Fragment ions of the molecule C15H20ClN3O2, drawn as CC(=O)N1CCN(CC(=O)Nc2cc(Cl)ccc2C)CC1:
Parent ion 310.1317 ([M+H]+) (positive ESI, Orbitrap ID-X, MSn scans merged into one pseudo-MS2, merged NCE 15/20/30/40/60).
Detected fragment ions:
mz,intensity
99.0915,100
310.1316,91
268.1211,63
141.1020,58
70.0650,33
56.0494,31
112.0755,16
43.0178,12
